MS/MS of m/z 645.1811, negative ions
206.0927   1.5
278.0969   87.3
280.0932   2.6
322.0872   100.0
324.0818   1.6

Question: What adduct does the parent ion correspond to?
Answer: [2M-H]-
Question: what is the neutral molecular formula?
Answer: C14H17N3O4S
Question: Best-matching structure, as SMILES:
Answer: n1oc(C)c(C(C)C(=O)NCc2nc(C)c(C(=O)O)s2)c1C
Question: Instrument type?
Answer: Bruker timsTOF Pro 2
Question: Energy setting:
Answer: 20 eV
Question: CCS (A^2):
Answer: 244.8
